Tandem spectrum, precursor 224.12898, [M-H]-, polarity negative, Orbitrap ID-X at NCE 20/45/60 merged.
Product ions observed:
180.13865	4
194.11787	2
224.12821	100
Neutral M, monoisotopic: 225.1365
Which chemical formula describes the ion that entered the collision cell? C12H18NO3-
Write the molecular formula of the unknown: C12H19NO3
Compound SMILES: O=C(O)C1CC(=O)N(C2CCCCCC2)C1
What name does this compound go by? 1-cycloheptyl-5-oxopyrrolidine-3-carboxylic acid
